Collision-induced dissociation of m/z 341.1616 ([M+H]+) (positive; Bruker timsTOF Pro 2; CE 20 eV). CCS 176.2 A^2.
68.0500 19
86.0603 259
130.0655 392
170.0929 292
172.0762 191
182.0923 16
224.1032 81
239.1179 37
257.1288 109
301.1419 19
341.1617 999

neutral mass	340.1535
formula	C18H20N4O3
fragments	257.1288 C15H17N2O2+, 172.0762 C11H10NO+, 170.0929 C7H12N3O2+, 130.0655 C9H8N+, 86.0603 C4H8NO+
rdbe	11
smiles	Cc1noc(C2CC(O)CN2C(=O)CCn2ccc3ccccc32)n1
